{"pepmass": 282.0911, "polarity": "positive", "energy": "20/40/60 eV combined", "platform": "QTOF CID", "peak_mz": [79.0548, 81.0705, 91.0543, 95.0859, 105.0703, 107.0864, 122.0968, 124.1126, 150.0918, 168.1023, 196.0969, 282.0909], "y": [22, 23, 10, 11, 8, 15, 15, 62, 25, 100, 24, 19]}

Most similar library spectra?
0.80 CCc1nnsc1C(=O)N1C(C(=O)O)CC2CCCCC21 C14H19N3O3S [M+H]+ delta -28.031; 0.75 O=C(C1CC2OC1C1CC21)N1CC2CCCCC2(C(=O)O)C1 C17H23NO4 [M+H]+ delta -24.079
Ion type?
[M+H]+
Which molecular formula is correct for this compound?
C12H15N3O3S
Which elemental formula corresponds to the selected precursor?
C12H16N3O3S+
Annotate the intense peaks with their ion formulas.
196.0969 C10H14NO3+; 168.1023 C9H14NO2+; 150.0918 C9H12NO+; 124.1126 C8H14N+; 81.0705 C6H9+
Substructures:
carboxylic acid; amide; pyrrolidine
Which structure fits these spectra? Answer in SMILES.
O=C(O)C1CC2CCCCC2N1C(=O)c1cnns1
Chemical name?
1-(1,2,3-thiadiazole-5-carbonyl)-octahydro-1H-indole-2-carboxylic acid
